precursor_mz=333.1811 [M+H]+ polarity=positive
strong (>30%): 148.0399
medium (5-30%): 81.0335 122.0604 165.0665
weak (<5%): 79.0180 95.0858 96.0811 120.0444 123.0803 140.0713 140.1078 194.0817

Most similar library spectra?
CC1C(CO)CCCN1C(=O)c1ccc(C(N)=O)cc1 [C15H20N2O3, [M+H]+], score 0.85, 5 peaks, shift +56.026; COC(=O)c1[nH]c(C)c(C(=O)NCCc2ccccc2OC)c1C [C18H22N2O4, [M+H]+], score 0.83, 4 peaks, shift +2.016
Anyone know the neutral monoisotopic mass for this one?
332.1736
Possible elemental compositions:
C18H24N2O4 (+0.7 ppm), C16H26F2N2OS (+1.3 ppm), C12H25N6O3P (+3.8 ppm), C16H21FN6O (-6.8 ppm); 35 CHNOPSFCl formulas within 10 ppm
What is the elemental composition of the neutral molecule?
C18H24N2O4
MS2 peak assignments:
194.0817 C10H12NO3+, 165.0665 C8H9N2O2+, 148.0399 C8H6NO2+, 122.0604 C7H8NO+, 81.0335 C5H5O+
What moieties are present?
ester, amide, furan
Q: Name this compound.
ethyl 4-{[4-(furan-2-yl)butan-2-yl]carbamoyl}-3,5-dimethyl-1H-pyrrole-2-carboxylate
Structural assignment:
CCOC(=O)c1[nH]c(C)c(C(=O)NC(C)CCc2ccco2)c1C
Which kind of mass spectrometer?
Bruker timsTOF Pro 2
Collision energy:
40 eV
Collision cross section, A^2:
181.4
